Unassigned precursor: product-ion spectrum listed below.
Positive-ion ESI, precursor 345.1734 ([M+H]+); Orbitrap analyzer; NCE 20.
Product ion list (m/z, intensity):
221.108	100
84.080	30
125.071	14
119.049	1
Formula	C18H21FN4O2
Smiles	Cc1cc(OC2CCCN(C(=O)Nc3ccc(F)cc3)C2)nc(C)n1
